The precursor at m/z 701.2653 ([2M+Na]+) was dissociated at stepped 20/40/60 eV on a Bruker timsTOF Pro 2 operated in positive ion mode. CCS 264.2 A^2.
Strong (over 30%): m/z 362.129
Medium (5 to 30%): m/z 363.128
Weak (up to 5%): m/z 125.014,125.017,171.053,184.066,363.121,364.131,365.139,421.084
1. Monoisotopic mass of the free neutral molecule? 339.1372
2. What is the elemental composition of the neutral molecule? C22H17N3O
3. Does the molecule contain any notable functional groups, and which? urea; benzene ring; pyridine
4. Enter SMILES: O=C(Nc1cnc2ccccc2c1)N(c1ccccc1)c1ccccc1
